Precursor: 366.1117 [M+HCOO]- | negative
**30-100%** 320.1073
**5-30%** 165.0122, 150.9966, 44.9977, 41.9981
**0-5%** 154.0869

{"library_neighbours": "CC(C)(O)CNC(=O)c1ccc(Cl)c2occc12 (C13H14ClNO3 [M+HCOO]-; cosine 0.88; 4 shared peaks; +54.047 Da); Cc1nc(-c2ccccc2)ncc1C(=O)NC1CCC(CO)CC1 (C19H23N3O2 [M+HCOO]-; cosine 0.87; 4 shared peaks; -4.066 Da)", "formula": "C15H19N3O3S", "neutral_losses": "CH2O2 (formic acid from the adduct) to 320.1073", "smiles": "O=C(Cn1cnc2sccc2c1=O)NCC1(O)CCCCC1", "instrument": "Orbitrap ID-X", "collision_energy": "merged NCE 15/20/60"}
